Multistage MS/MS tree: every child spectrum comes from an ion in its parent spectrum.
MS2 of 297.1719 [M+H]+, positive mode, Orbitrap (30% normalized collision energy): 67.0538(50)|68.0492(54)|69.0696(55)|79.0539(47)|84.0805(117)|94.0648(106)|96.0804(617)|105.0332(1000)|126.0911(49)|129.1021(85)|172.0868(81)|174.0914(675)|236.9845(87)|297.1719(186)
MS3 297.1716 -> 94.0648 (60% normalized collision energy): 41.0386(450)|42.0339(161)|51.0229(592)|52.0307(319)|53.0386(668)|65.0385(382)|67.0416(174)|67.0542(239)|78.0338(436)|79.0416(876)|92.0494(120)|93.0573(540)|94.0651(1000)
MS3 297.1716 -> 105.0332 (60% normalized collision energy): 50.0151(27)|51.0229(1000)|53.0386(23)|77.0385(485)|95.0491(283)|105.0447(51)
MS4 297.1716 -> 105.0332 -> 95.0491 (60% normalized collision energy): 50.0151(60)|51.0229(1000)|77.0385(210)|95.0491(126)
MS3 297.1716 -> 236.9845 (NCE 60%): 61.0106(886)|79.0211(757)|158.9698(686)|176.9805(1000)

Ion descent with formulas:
C17H21N4O+ -(C11H13N3O)-> C6H8N+
C17H21N4O+ -(C10H16N4)-> C7H5O+
FORMULA: C17H20N4O
SMILES: c1c(C2CC2)nnn1CC1CCN(C(=O)c2ccccc2)C1
